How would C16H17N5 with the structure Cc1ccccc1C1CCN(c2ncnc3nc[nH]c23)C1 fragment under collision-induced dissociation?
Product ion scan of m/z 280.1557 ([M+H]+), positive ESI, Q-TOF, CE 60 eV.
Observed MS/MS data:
91.0549  13; 92.0248  14; 94.0403  18
105.0704  12; 115.0552  26; 119.0359  100
121.0517  31; 128.0627  8; 129.0706  13
147.0673  7; 148.0629  71; 160.0632  11
